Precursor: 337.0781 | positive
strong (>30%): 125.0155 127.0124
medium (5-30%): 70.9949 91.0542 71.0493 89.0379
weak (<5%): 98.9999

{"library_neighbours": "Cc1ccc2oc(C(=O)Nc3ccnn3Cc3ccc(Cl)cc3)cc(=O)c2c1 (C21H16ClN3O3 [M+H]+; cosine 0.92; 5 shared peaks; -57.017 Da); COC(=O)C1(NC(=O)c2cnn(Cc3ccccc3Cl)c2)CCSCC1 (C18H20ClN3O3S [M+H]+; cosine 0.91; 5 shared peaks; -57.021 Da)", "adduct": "[M+H]+", "formula": "C16H17ClN2O2S", "diagnostic_ions": "125.0155 = chlorobenzyl; 91.0542 = benzyl/tropylium", "smiles": "O=C(NCc1csc(Cc2ccc(Cl)cc2)n1)C1CCCO1", "instrument": "Bruker timsTOF Pro 2", "collision_energy": "60 eV", "ccs": "175.5"}
